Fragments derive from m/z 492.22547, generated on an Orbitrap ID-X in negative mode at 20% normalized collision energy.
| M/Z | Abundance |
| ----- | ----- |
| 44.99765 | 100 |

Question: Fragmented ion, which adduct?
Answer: [M+HCOO]-
Question: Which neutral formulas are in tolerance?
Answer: C16H31FN9O3P (+0.3 ppm), C25H29N5O3 (+0.5 ppm), C16H38ClN5O5S (-2.1 ppm); 58 CHNOPSFCl formulas within 5 ppm
Question: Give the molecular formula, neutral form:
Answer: C25H29N5O3
Question: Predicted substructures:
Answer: amide, lactam, benzene ring, pyridine, piperazine
Question: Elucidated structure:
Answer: CCC(=O)N1CCc2cc(N3CC(C(=O)N4CCN(c5ccccn5)CC4)CC3=O)ccc21
Question: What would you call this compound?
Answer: 1-(1-PROPANOYL-2,3-DIHYDRO-1H-INDOL-5-YL)-4-[4-(PYRIDIN-2-YL)PIPERAZINE-1-CARBONYL]PYRROLIDIN-2-ONE
